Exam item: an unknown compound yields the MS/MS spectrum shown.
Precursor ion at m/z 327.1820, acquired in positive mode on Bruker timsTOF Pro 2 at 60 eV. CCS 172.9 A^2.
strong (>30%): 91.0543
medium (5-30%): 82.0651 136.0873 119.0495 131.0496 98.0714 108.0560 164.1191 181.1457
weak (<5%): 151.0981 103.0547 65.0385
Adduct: [M+H]+
Precursor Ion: C18H23N4O2+
Diagnostic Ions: 91.0543 = benzyl/tropylium
Formula: C18H22N4O2
Rdbe: 10
Groups: amide; benzene ring; piperidine
Smiles: CCn1cnnc1C1CCN(C(=O)C2Cc3ccccc3O2)CC1
